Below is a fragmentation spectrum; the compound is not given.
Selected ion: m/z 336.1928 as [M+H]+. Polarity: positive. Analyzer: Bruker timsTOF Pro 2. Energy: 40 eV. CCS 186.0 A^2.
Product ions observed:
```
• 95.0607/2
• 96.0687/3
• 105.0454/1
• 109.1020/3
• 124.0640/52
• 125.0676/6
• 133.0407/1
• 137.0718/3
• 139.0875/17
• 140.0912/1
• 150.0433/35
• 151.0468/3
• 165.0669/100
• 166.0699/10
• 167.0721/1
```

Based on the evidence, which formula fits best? C17H25N3O4. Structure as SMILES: COc1ncc(C)cc1NC(=O)NC(C)C1CC(C(=O)O)C1(C)C.
